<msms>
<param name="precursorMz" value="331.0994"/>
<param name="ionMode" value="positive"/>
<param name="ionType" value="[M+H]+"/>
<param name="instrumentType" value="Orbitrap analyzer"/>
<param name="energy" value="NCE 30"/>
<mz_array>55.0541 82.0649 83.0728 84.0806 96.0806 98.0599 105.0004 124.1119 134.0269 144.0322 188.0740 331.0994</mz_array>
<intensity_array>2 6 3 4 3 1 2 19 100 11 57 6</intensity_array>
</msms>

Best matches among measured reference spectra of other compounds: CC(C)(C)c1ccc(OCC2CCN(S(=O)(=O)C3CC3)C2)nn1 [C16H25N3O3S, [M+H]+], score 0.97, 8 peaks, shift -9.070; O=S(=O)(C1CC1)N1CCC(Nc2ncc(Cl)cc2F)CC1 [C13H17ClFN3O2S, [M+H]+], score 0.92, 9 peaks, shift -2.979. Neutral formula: C13H19ClN4O2S. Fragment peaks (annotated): 188.0740 C8H14NO2S+, 144.0322 C5H7ClN3+, 134.0269 C4H8NO2S+. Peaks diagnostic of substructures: 84.0806 = tetrahydropyridinium (piperidine type). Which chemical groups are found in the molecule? sulfonamide; piperidine; pyrimidine; aryl chloride. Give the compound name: 5-chloro-N-[1-(cyclopropanesulfonyl)piperidin-4-yl]-N-methylpyrimidin-2-amine. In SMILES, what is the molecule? CN(c1ncc(Cl)cn1)C1CCN(S(=O)(=O)C2CC2)CC1.
